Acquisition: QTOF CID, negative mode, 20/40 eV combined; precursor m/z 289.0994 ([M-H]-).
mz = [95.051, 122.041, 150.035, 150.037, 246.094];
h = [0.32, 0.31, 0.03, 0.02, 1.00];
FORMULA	C15H15FN2O3
PRECURSOR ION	C15H14FN2O3-
FRAGMENTS	246.094 C14H13FNO2-, 122.041 C7H5FN-
NEUTRAL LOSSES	CHNO (isocyanic acid) to 246.094
SMILES	Cc1cc(C)c(C(=O)NC(C(N)=O)c2ccc(F)cc2)o1
